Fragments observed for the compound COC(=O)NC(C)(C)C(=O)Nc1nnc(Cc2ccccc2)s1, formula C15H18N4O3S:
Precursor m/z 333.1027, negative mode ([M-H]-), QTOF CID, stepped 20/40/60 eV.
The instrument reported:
BEGIN PEAKS
109.0403 / 32 C5H5N2O-;
152.0463 / 17;
167.0569 / 2;
258.0706 / 18 C13H12N3OS-;
301.0767 / 100 C14H13N4O2S-;
333.1019 / 3 C15H17N4O3S-
END PEAKS
CCS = 187.8
